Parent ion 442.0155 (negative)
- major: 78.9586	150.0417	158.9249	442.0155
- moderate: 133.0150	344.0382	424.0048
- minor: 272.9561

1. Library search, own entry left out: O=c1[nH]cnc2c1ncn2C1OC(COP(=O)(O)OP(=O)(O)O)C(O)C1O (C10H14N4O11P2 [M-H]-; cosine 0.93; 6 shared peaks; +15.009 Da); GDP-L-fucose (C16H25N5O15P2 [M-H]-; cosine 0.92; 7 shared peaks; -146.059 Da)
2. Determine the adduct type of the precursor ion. [M-H]-
3. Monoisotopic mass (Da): 443.0243
4. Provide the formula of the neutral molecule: C10H15N5O11P2
5. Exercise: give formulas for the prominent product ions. 424.0048 C10H12N5O10P2-; 344.0382 C10H11N5O7P-; 158.9249 HO6P2-; 150.0417 C5H4N5O-; 78.9586 O3P-
6. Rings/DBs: 7
7. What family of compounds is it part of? Purine ribonucleotides
8. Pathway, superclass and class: Carbohydrates / Nucleosides / Purine nucleos(t)ides
9. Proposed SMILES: n1cn(C2OC(COP(=O)(O)OP(=O)(O)O)C(O)C2O)c2[nH]c(N)nc(=O)c12
10. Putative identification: Guanosine Diphosphate
11. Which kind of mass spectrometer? Orbitrap ID-X
12. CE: merged NCE 20/30/60
